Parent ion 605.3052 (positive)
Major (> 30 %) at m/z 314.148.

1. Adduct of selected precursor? [2M+Na]+
2. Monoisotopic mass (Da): 291.1583
3. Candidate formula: C15H21N3O3
4. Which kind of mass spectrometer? Bruker timsTOF Pro 2
5. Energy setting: 20 eV
6. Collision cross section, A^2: 238.4
